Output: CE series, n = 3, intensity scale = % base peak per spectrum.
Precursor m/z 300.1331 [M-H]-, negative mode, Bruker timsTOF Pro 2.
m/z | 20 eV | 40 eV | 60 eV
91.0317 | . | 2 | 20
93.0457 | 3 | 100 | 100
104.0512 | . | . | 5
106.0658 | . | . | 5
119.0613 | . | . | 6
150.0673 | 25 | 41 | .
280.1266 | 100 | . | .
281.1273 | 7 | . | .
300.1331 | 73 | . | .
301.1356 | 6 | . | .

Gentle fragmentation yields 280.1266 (C14H16F2N3O-) as the main ion, while stronger fragmentation makes 93.0457 (C5H5N2-) the main ion.
Fragments	280.1266 C14H16F2N3O-; 150.0673 C7H8N3O-; 93.0457 C5H5N2-
Formula	C14H18F3N3O
Smiles	CNC(=O)c1cccnc1NC1CCCC(C(F)(F)F)C1
Name	N-methyl-2-{[3-(trifluoromethyl)cyclohexyl]amino}pyridine-3-carboxamide
